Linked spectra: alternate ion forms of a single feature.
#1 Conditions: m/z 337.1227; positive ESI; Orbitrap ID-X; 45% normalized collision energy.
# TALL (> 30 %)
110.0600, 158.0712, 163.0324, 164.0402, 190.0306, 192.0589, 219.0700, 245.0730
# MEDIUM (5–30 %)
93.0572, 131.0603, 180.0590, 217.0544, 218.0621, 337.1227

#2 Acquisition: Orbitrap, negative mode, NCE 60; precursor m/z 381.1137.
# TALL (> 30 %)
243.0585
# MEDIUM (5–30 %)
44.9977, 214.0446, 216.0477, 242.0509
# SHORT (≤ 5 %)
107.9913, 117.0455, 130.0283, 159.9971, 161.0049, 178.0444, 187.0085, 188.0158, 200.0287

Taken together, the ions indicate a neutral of 336.1154 from 337.1227 as [M+H]+; 336.1155 from 381.1137 as [M+HCOO]-.
Which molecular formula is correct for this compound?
C17H16N6S
Interpreted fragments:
from the [M+H]+ precursor, 245.0730 C11H11N5S+; 180.0590 C8H10N3S+; 164.0402 C8H8N2S+; 163.0324 C8H7N2S+; 158.0712 C9H8N3+
In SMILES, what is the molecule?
c12nc(CC)nc(Nc3cnn(Cc4ccccn4)c3)c1ccs2
